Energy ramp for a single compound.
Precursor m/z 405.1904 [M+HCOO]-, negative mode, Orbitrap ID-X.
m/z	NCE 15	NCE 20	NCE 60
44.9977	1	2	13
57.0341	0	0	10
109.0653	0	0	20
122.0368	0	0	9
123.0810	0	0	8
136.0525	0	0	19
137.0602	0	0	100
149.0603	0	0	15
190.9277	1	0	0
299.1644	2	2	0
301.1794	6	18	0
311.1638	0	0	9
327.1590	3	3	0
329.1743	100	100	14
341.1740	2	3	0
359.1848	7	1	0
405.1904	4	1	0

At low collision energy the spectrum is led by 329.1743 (C20H25O4-); at high energy, 137.0602 (C8H9O2-) takes over.
1. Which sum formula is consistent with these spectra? C21H28O5
2. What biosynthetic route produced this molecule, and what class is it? Terpenoids / Steroids / Pregnane steroids
3. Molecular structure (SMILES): CC12CCC(=O)C=C1CCC1C2C(=O)CC2(C)C1CCC2(O)C(=O)CO
4. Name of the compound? cortisone
5. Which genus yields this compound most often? Homo
